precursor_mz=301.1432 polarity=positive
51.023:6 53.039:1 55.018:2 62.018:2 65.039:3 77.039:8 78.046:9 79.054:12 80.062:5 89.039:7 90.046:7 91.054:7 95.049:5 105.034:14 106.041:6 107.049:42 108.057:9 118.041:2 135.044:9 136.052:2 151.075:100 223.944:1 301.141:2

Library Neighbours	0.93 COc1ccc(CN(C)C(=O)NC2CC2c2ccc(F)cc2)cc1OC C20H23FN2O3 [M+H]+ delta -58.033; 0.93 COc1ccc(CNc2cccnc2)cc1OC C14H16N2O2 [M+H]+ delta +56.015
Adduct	[M+H]+
Neutral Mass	300.1362
Formula	C18H20O4
Rdbe	9
Groups	ketone, methoxy, benzene ring
Smiles	COc1ccc(C(=O)CCc2ccc(OC)c(OC)c2)cc1
Instrument	Orbitrap ID-X, MSn scans merged into one pseudo-MS2
Collision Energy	merged NCE 15/20/40/60
